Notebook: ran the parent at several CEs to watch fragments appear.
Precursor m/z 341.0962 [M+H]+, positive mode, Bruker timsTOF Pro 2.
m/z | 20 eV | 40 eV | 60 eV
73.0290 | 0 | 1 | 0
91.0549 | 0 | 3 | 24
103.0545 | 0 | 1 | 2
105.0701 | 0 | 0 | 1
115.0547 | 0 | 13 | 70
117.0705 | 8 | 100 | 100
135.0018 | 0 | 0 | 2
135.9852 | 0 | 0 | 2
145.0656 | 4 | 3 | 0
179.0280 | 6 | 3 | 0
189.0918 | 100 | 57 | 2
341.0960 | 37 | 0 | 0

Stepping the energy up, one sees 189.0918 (C12H13O2+) lose its lead to 117.0705 (C9H9+).
1. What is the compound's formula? C18H16N2O3S
2. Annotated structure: O=C(OCCn1cnc2ccsc2c1=O)C1(c2ccccc2)CC1
3. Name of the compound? 2-{4-oxo-3H,4H-thieno[3,2-d]pyrimidin-3-yl}ethyl 1-phenylcyclopropane-1-carboxylate
